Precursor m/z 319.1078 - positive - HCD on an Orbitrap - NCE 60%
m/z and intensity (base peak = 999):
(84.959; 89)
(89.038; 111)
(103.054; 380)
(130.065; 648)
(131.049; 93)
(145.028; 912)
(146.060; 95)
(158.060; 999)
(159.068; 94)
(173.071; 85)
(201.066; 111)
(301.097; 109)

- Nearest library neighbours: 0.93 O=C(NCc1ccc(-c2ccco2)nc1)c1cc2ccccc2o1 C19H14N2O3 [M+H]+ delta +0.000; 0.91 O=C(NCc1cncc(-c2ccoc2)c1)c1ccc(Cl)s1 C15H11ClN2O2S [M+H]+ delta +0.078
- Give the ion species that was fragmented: [M+H]+
- Which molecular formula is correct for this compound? C19H14N2O3
- SMILES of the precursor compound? O=C(NCc1cncc(-c2ccoc2)c1)c1cc2ccccc2o1
